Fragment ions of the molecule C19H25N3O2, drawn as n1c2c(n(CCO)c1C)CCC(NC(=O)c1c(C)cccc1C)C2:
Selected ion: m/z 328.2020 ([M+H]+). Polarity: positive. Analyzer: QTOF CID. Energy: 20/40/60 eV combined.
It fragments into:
MZ  INTENSITY
77.0388  6
94.0654  10
105.0701  10
118.0654  5
120.0811  7
133.0650  19
135.0919  7
138.0917  21
179.1184  50
328.2027  100
CCS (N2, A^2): 179.7
